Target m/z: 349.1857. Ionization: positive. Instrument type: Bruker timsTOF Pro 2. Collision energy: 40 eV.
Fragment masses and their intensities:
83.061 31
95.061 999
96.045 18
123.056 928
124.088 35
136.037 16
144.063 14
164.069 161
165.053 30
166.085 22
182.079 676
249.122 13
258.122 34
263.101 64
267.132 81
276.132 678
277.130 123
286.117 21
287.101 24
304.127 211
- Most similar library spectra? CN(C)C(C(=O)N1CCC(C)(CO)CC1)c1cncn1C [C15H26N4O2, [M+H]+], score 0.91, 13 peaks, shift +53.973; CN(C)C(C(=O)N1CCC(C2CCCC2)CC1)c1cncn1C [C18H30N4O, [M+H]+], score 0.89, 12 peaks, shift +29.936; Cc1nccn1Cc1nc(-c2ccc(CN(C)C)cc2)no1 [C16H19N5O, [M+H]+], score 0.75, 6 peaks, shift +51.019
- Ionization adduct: [M+H]+
- Write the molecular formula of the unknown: C15H23F3N4O2
- Report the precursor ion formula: C15H24F3N4O2+
- Structure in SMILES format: CN(C)C(C(=O)N1CCC(CO)(C(F)(F)F)CC1)c1cncn1C
